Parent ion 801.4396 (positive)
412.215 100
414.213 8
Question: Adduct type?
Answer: [2M+Na]+
Question: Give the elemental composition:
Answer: C20H31N5OS
Question: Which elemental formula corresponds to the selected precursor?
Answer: C40H62N10NaO2S2+
Question: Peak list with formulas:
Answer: 412.215 C20H31N5NaOS+
Question: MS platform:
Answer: Bruker timsTOF Pro 2
Question: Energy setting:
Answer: 20/40/60 eV combined
Question: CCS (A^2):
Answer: 286.2
